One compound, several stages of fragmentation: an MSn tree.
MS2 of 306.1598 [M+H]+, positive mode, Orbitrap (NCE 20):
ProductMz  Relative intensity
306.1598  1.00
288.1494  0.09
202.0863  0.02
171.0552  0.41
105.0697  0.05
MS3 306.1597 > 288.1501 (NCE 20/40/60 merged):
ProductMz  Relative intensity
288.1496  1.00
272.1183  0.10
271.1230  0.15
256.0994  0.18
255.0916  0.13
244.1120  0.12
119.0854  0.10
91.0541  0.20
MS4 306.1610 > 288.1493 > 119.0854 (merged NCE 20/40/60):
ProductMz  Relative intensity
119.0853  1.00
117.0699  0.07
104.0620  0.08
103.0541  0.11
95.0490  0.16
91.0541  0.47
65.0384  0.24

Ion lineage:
C19H20N3O+ -(H2O)-> C19H18N3+ -(C10H7N3)-> C9H11+
Top-ranked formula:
C19H19N3O
Elucidated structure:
Cc1cc(C)c(NC(=O)c2cc3ccccc3nc2N)c(C)c1
